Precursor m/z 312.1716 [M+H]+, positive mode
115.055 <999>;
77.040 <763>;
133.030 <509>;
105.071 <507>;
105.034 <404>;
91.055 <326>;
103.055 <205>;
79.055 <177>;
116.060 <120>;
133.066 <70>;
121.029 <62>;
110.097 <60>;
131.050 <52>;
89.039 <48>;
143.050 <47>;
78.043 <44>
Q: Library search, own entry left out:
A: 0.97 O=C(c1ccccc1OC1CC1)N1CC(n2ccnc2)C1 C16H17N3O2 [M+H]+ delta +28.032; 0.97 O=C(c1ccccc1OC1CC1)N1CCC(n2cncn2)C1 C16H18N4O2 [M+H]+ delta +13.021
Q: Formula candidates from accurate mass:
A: C18H21N3O2 (+3.0 ppm), C13H21F4N3O (+7.2 ppm), C11H18FN9O (+8.0 ppm), C23H21N (-9.9 ppm); 26 CHNOPSFCl formulas within 10 ppm
Q: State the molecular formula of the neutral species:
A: C18H21N3O2
Q: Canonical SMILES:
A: Cn1ccnc1C1CCN(C(=O)c2ccccc2OC2CC2)C1
Q: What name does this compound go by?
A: 2-[1-(2-cyclopropoxybenzoyl)pyrrolidin-3-yl]-1-methyl-1H-imidazole
Q: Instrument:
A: Bruker timsTOF Pro 2
Q: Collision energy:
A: 60 eV
Q: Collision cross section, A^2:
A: 170.9
